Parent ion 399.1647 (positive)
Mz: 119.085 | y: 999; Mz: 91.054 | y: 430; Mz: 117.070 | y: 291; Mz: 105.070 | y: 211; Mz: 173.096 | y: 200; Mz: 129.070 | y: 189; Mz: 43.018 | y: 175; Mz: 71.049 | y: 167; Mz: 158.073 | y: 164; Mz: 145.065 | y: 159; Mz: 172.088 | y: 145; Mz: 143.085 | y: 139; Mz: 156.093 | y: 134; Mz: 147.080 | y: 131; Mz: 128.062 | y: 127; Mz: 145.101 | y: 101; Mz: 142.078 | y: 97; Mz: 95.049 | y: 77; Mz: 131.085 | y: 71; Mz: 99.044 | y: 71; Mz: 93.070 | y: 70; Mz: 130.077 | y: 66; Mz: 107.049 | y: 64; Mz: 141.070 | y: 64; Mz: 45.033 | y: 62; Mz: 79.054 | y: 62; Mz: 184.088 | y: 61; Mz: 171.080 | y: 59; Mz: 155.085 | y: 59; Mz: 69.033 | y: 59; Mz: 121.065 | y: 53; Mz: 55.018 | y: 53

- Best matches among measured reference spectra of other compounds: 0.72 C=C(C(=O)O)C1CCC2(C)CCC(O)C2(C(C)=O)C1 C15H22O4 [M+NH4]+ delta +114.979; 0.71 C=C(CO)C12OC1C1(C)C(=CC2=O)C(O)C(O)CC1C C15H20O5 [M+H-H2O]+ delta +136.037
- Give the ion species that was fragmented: [M+H]+
- neutral_monoisotopic_mass: 398.1577
- Chemical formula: C19H26O9
- What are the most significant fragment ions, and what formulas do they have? 173.096 C12H13O+; 129.070 C10H9+; 119.085 C9H11+; 117.070 C9H9+; 105.070 C8H9+; 91.054 C7H7+; 71.049 C4H7O+; 43.018 C2H3O+
- If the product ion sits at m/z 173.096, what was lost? C7H14O8
- What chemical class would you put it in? Prenol lipids / Sesquiterpenoids
- What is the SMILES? C=C(COC(=O)C(O)C(O)CO)C12OC1C1(C)C(=CC2=O)C(O)C(O)CC1C
- Instrument: Orbitrap ID-X
- Collision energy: NCE 60
